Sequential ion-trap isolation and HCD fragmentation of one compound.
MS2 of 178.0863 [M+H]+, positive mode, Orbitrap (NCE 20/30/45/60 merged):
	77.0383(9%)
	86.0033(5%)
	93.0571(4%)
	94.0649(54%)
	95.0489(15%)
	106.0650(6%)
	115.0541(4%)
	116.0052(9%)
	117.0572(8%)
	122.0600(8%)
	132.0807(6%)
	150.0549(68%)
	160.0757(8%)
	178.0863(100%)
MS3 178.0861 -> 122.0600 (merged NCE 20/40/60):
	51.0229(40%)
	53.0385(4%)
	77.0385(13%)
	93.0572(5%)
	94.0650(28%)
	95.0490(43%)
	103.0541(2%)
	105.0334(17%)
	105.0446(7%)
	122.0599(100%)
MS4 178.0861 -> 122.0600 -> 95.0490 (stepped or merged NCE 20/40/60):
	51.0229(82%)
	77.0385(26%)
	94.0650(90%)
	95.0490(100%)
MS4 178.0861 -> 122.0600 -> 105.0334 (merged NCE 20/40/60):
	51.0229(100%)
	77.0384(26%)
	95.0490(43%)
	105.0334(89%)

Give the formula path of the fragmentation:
C10H12NO2+ -(C3H4O)-> C7H8NO+ -(CHN)-> C6H7O+
C10H12NO2+ -(C3H4O)-> C7H8NO+ -(H3N)-> C7H5O+
Question: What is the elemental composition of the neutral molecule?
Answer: C10H11NO2
Question: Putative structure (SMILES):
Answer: OC(=O)c1cccc2c1CCCN2
